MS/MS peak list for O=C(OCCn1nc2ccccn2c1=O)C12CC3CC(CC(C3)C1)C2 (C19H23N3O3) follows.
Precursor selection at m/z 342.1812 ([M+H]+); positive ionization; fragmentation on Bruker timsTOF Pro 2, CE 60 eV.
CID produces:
strong (>30%): 135.117
medium (5-30%): 77.039 79.054 93.070 107.086
weak (<5%): 81.070 91.055
CCS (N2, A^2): 184.4
